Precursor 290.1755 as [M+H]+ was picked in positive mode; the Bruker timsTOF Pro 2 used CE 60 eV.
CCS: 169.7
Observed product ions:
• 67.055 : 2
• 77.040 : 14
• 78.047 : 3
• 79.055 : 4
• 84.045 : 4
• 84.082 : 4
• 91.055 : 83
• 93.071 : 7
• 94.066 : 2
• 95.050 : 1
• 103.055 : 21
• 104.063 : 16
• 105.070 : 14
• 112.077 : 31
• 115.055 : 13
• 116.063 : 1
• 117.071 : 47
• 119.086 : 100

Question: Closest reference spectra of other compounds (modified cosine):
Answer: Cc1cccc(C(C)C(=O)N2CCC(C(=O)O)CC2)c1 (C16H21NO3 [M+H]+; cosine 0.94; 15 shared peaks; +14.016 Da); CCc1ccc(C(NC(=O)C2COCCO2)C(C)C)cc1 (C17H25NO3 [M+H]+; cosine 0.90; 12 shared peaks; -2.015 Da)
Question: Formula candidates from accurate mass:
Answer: C17H23NO3 (+1.5 ppm), C15H20FN5 (-7.1 ppm), C15H22F3NO (+9.9 ppm); 11 CHNOPSFCl formulas within 10 ppm
Question: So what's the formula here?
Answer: C17H23NO3
Question: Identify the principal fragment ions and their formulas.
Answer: 119.086 C9H11+; 117.071 C9H9+; 91.055 C7H7+
Question: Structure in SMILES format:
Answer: Cc1ccccc1C(C)CC(=O)NC1CCC(C(=O)O)C1
